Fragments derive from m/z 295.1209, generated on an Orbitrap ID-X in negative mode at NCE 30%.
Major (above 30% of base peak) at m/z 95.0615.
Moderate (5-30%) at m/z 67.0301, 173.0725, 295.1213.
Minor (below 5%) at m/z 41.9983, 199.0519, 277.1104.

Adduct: [M-H]-
Formula: C16H16N4O2
Smiles: CCn1cc(C(=O)Nc2cc(-c3ncco3)ccc2C)cn1
